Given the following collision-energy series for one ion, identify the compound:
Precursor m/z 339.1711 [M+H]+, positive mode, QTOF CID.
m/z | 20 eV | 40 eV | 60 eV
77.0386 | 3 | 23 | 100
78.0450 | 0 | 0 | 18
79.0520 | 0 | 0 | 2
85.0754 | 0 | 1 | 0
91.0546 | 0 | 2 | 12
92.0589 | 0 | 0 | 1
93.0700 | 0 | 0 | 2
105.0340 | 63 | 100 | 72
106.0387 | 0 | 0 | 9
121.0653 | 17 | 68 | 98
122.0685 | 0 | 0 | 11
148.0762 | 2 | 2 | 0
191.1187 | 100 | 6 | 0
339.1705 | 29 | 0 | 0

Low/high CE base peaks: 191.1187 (C11H15N2O+) / 77.0386 (C6H5+).
Peak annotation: 191.1187 C11H15N2O+, 121.0653 C8H9O+, 105.0340 C7H5O+, 91.0546 C7H7+, 77.0386 C6H5+. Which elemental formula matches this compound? C20H22N2O3. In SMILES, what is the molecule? COc1ccc(CC(=O)N2CCN(C(=O)c3ccccc3)CC2)cc1.
